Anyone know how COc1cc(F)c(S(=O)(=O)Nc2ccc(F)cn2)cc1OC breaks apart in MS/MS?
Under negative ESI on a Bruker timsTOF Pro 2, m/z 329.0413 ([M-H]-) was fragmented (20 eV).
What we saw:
249.014[0.096];250.056[0.051];293.005[0.034];294.012[0.027];309.035[1.000];329.041[0.267]
Ion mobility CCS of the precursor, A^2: 243.4
